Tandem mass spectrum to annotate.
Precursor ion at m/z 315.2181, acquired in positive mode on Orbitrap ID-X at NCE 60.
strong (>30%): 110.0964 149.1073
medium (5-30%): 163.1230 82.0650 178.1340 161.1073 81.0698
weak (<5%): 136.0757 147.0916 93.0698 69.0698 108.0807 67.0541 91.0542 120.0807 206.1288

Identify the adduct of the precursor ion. [M+H]+. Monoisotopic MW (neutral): 314.2107. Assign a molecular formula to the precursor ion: C18H27N4O+. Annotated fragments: 178.1340 C10H16N3+; 163.1230 C10H15N2+; 161.1073 C10H13N2+; 149.1073 C9H13N2+; 136.0757 C8H10NO+; 110.0964 C7H12N+; 82.0650 C5H8N+; 81.0698 C6H9+. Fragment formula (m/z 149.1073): C9H13N2+. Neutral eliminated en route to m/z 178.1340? C8H11NO. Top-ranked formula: C18H26N4O. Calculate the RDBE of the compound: 8. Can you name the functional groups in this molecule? amide; secondary amine; pyridine; pyrrolidine. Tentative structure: C1CC2NCCC2(C(=O)N2CCc3ccnc(N(C)C)c3C2)C1.
